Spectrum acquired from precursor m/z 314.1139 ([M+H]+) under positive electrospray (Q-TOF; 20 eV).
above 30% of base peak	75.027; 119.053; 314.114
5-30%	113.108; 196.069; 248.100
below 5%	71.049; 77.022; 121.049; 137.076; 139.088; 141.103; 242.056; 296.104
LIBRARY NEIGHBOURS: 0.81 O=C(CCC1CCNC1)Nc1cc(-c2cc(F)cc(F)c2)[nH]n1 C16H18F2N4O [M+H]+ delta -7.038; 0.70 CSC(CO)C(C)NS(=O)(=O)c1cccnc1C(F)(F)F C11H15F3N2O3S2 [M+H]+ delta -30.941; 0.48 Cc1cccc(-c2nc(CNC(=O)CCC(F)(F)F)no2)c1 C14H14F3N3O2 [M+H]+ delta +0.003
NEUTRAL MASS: 313.1060
FORMULA: C14H17F2N3OS
FRAGMENTS: 296.104 C14H16F2N3S+; 248.100 C13H12F2N3+; 196.069 C9H8F2N3+; 119.053 C5H11OS+; 75.027 C3H7S+
SMILES: n1c(C(F)F)nc2ccccc2c1NC(C)C(CO)SC
